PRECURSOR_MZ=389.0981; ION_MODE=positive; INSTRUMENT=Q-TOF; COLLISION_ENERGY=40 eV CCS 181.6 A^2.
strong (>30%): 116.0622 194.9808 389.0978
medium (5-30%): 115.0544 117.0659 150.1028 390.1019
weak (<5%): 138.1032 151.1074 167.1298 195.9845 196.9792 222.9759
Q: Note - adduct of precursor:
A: [M+H]+
Q: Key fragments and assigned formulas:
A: 222.9759 C10H8BrO+; 194.9808 C9H8Br+; 150.1028 C8H12N3+; 116.0622 C9H8+; 115.0544 C9H7+
Q: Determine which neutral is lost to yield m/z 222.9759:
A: C8H14N4
Q: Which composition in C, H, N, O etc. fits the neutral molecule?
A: C18H21BrN4O
Q: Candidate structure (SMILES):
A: O=C(NCc1nnc2n1CCCCC2)C1(c2ccccc2Br)CC1
